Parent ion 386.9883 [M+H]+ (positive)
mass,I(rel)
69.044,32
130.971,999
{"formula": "C16H13Cl3N2OS", "fragments": "130.971 C5H4ClS+; 69.044 C3H5N2+", "class": "Benzene and substituted derivatives / Benzylethers", "smiles": "Clc1ccc(C(Cn2ccnc2)OCc2ccsc2Cl)c(Cl)c1", "name": "Tioconazole", "instrument": "Orbitrap ID-X", "collision_energy": "NCE 60%"}
